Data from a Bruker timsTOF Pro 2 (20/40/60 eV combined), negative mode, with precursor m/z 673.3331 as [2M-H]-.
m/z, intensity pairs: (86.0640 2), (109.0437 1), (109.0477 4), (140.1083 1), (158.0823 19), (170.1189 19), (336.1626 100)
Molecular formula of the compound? C18H24FNO4. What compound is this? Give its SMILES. CC(CCc1ccccc1F)C(=O)N(CC(=O)O)C1CCOCC1.
